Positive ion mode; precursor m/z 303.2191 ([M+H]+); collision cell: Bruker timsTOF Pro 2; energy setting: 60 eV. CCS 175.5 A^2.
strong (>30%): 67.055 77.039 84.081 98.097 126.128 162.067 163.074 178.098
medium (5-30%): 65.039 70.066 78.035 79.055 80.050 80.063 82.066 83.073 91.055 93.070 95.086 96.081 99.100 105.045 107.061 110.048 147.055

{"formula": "C17H26N4O", "smiles": "CCc1nn(CCC2CCCCN2C)c(=O)c(C#N)c1CC"}
